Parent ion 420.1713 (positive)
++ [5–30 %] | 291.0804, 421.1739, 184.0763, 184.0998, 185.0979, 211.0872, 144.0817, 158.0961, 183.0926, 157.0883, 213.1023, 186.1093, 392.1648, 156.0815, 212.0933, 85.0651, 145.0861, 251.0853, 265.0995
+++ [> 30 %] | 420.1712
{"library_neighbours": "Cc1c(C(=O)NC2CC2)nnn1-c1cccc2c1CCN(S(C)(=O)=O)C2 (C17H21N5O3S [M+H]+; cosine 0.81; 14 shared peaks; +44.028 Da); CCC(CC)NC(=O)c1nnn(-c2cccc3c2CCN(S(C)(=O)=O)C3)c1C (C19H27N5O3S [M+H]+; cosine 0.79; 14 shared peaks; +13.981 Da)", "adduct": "[M+H]+", "candidate_formulas": "C16H24ClF2N7O2 (-1.9 ppm), C19H25N5O4S (+3.1 ppm), C12H28ClFN7O4P (+6.5 ppm), C16H33Cl2FN3O2P (-7.5 ppm), C18H30ClF4NOS (-7.8 ppm); 145 CHNOPSFCl formulas within 10 ppm", "formula": "C19H25N5O4S", "smiles": "CS(=O)(=O)N1CCc2c(cccc2-n2nnc(C(=O)NCC3CCCO3)c2C)C1", "instrument": "Bruker timsTOF Pro 2", "collision_energy": "20/40/60 eV combined", "ccs": "203.9"}
